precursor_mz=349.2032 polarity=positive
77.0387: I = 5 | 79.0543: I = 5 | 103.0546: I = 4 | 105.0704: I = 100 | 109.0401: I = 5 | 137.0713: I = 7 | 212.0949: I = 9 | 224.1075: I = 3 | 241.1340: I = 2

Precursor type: [M+H]+. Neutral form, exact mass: 348.1950. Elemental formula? C21H24N4O. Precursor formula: C21H25N4O+. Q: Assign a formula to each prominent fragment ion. 212.0949 C13H12N2O+, 137.0713 C7H9N2O+, 105.0704 C8H9+, 79.0543 C6H7+, 77.0387 C6H5+. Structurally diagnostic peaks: 77.0387 = phenyl. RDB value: 12. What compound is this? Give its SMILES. CCn1nc(C)cc1C(=O)N(Cc1ccccn1)Cc1ccccc1C. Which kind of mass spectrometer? Bruker timsTOF Pro 2. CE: 40 eV. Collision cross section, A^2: 181.6.
